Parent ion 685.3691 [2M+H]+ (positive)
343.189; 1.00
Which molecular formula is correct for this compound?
C17H22N6O2
The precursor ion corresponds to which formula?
C34H45N12O4+
RDBE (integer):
10
Instrument:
Bruker timsTOF Pro 2
Collision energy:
20 eV
Collision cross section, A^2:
250.7
